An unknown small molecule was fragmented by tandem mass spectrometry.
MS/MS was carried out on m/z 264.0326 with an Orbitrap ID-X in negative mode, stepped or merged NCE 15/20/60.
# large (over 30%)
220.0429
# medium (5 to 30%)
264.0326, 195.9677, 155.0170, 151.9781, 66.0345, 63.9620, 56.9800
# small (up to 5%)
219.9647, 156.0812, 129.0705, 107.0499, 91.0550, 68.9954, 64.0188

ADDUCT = [M-H]-
NEUTRAL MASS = 265.0409
PRECURSOR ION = C12H10NO4S-
FRAGMENTS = 220.0429 C11H10NO2S-; 155.0170 C7H7O2S-; 91.0550 C7H7-; 66.0345 C4H4N-; 64.0188 C4H2N-; 63.9620 O2S-
NEUTRAL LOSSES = CO2 (carbon dioxide) to 220.0429
FORMULA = C12H11NO4S
RDBE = 8
GROUPS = carboxylic acid; benzene ring
SMILES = c1(C(=O)O)ccn(S(=O)(=O)c2ccc(C)cc2)c1
